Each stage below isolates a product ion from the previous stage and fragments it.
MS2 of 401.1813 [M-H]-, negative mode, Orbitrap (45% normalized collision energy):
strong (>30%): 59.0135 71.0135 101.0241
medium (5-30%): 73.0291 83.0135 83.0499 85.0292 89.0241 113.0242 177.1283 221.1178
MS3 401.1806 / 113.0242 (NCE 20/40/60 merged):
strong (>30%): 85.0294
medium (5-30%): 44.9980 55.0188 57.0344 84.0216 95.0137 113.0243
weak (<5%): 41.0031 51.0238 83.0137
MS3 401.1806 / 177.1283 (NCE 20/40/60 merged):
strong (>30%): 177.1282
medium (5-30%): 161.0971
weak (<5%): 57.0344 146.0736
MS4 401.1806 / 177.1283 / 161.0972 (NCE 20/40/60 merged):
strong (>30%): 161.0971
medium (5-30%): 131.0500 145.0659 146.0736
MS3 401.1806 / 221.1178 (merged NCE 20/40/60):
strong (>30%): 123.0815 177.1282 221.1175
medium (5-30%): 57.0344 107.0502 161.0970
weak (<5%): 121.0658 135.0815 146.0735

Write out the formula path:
C19H29O9-, minus C14H24O6 gives C5H5O3-
C19H29O9-, minus C7H12O8 gives C12H17O-, minus CH4 gives C11H13O-
C19H29O9-, minus C6H12O6 gives C13H17O3-
FORMULA	C19H30O9
NP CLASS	Terpenoids / Apocarotenoids / Megastigmanes
SMILES	C1(=O)C=C(C(=O)O)C(CCC(C)OC2OC(CO)C(O)C(O)C2O)C(C)(C)C1
REPORTED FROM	Ornithogalum umbellatum
